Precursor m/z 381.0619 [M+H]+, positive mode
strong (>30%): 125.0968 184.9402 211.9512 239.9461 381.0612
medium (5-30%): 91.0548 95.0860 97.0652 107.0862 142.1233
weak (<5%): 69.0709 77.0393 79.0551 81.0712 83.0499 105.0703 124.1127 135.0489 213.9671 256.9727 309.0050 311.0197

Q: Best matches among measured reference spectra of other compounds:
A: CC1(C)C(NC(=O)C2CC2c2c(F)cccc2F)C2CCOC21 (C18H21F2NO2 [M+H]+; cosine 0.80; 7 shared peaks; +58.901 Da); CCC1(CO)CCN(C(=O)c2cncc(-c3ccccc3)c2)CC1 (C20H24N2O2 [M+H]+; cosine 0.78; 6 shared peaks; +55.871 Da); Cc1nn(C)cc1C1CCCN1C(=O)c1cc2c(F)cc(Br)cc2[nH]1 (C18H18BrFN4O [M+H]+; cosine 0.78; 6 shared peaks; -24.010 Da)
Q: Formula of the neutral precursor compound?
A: C17H18BrFN2O2
Q: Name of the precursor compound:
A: 6-bromo-N-{7,7-dimethyl-2-oxabicyclo[3.2.0]heptan-6-yl}-4-fluoro-1H-indole-2-carboxamide
Q: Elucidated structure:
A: CC1(C)C(NC(=O)c2cc3c(F)cc(Br)cc3[nH]2)C2CCOC21
Q: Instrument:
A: Bruker timsTOF Pro 2
Q: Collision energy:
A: stepped 20/40/60 eV
Q: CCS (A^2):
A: 182.9
